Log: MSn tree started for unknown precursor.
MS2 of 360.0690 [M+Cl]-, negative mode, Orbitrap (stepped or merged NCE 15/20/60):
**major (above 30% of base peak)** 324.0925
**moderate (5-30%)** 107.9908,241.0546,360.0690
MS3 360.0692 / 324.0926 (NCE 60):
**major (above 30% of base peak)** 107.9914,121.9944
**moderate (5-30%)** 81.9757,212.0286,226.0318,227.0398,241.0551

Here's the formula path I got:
C16H15ClN5OS-, minus ClH gives C16H14N5OS-
What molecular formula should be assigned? C16H15N5OS. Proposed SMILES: O=C(CNc1nc(-c2ccccn2)nc2sccc12)NC1CC1.
